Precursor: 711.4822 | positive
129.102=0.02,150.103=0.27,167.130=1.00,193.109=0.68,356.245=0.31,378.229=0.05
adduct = [2M+H]+
formula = C20H29N5O
smiles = CC(C)c1ccc(CCNC(=O)NCc2nnc3n2CCCCC3)cc1
name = 1-{2-[4-(propan-2-yl)phenyl]ethyl}-3-({5H,6H,7H,8H,9H-[1,2,4]triazolo[4,3-a]azepin-3-yl}methyl)urea
instrument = Bruker timsTOF Pro 2
collision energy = 60 eV
ccs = 271.1
